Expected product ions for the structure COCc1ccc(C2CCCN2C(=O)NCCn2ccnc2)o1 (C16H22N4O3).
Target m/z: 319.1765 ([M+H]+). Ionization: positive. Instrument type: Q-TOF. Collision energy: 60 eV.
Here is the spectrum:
intense [30-100%]: 77.0391 [C6H5+]	79.0548 [C6H7+]	91.0549 [C7H7+]	103.0549 [C8H7+]	105.0707 [C8H9+]	150.0924 [C9H12NO+]
moderate [5-30%]: 107.0502 [C7H7O+]	133.0658 [C9H9O+]
Collision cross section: 166.7
